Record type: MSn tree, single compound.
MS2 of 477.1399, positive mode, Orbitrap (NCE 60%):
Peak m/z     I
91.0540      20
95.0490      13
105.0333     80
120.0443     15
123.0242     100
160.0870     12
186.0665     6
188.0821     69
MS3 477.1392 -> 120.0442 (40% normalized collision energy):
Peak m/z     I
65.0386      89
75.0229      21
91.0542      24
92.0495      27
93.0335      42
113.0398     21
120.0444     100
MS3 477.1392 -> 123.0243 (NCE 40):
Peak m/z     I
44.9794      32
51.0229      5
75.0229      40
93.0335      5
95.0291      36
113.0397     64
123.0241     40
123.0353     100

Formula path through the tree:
C25H22FN4O3S+ -(C18H16FN3O2S)-> C7H6NO+
C25H22FN4O3S+ -(C18H18N4O2S)-> C7H4FO+
{"adduct": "[M+H]+", "formula": "C25H21FN4O3S", "smiles": "COc1ccccc1-n1c(CNC(=O)c2ccccc2F)nnc1SCC(=O)c1ccccc1"}
